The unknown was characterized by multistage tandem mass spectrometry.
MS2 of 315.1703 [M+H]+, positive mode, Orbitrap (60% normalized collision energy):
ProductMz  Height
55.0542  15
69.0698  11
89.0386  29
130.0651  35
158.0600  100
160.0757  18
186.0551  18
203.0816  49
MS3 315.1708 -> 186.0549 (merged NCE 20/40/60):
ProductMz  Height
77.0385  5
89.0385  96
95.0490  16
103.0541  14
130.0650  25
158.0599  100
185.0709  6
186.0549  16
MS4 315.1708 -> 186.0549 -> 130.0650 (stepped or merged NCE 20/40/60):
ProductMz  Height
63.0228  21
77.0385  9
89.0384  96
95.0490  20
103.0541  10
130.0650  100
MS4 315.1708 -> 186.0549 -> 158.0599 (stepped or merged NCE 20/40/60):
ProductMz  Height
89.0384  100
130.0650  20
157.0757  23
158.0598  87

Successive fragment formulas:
C18H23N2O3+ -(C7H15NO)-> C11H8NO2+ -(C2O2)-> C9H8N+
C18H23N2O3+ -(C7H15NO)-> C11H8NO2+ -(CO)-> C10H8NO+
Formula: C18H22N2O3
Smiles: Cn1c(=O)cc(C(=O)NC2CCOC(C)(C)C2)c2ccccc21
